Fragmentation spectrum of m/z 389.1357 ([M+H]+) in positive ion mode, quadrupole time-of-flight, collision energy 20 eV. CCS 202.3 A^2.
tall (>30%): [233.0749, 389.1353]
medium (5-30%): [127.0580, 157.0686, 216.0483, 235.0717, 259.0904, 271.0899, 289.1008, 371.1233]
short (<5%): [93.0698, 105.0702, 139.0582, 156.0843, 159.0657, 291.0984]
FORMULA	C20H24N2O2S2
SMILES	Cc1ccc(Cc2nc(C(=O)NC3CCOC4(CCSC4)C3)cs2)cc1
